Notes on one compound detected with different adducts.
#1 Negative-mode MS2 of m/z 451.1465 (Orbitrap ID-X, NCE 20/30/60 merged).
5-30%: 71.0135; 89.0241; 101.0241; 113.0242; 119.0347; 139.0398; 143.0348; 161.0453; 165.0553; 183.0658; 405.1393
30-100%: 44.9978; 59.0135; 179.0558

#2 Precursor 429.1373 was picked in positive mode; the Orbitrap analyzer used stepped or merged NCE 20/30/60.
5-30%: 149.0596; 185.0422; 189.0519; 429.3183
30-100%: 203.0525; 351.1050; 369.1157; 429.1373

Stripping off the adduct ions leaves 406.1483 from 451.1465 as [M+HCOO]-, 406.1481 from 429.1373 as [M+Na]+.
formula: C17H26O11
fragments: from the [M+HCOO]- precursor, 183.0658 C9H11O4-; 179.0558 C6H11O6-; 89.0241 C3H5O3-; 59.0135 C2H3O2-; 44.9978 CHO2-
class: Terpene glycosides
np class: Terpenoids; Monoterpenoids; Iridoids monoterpenoids
smiles: CC(=O)OC1(C)CC(O)C2(O)C=COC(OC3OC(CO)C(O)C(O)C3O)C12
name: 8-O-Acetylharpagide
